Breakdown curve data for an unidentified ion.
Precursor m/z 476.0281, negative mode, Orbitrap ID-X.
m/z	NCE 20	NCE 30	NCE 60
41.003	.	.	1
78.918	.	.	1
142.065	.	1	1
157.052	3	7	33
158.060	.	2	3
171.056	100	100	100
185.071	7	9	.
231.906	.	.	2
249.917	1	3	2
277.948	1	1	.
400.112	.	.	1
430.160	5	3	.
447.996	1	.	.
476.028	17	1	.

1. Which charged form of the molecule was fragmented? [M-H]-
2. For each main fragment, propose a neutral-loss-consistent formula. 171.056 C10H7N2O-
3. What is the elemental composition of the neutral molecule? C20H20BrN3O4S
4. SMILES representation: CCOc1ccc(Br)cc1S(=O)(=O)NCCn1nc(-c2ccccc2)ccc1=O
